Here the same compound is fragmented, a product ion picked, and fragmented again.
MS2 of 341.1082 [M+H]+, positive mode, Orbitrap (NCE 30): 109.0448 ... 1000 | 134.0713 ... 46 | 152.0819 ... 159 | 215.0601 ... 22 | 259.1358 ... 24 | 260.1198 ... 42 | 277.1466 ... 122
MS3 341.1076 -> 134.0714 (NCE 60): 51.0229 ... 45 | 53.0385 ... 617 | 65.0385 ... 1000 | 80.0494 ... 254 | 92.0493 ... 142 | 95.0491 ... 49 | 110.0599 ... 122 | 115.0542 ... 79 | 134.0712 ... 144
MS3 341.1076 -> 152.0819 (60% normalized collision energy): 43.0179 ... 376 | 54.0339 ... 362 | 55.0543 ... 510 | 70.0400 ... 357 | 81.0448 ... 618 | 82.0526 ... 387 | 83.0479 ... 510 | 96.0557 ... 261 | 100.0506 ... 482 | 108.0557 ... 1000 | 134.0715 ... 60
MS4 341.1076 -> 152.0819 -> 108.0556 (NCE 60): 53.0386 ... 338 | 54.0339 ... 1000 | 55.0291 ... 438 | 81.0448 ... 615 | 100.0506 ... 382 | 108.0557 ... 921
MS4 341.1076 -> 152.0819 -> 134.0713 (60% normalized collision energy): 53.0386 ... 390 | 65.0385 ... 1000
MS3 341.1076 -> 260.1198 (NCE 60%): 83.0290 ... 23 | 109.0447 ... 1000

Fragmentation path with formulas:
C14H18FN4O3S+ -(C7H10FNO3S)-> C7H8N3+
C14H18FN4O3S+ -(C7H8FNO2S)-> C7H10N3O+ -(C2H4O)-> C5H6N3+
C14H18FN4O3S+ -(C7H8FNO2S)-> C7H10N3O+ -(H2O)-> C7H8N3+
{"formula": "C14H17FN4O3S", "smiles": "O=S(=O)(Cc1ccccc1F)NCC1CCC(c2ncn[nH]2)O1"}
